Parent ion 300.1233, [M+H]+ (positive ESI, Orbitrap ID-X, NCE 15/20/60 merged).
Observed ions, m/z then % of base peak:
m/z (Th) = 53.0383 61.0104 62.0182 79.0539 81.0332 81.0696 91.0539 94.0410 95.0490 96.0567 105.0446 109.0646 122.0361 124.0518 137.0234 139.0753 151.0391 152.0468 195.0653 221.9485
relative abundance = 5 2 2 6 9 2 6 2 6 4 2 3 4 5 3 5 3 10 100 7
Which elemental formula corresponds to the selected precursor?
C17H18NO4+
Fragment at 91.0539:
C7H7+
Which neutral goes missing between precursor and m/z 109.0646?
C10H9NO3
Molecular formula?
C17H17NO4
Which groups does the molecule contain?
carboxylic acid, carbamate, benzene ring
Which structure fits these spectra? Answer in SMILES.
O=C(O)CC(NC(=O)OCc1ccccc1)c1ccccc1
